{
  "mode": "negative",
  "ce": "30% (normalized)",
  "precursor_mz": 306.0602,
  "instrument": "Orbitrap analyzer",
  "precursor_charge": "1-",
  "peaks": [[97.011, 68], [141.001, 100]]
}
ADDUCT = [M-H]-
NEUTRAL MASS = 307.0678
CANDIDATE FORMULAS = C15H14FNO3S (-1.2 ppm), C10H15ClFN5OS (+1.6 ppm), C16H7F2N5 (+1.7 ppm), C10H14F5NO2S (+3.0 ppm); 28 CHNOPSFCl formulas within 5 ppm
FORMULA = C15H14FNO3S
FRAGMENTS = 97.011 C5H5S-
SMILES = Cc1ccc(C(=O)OCC(=O)Nc2ccc(C)c(F)c2)s1
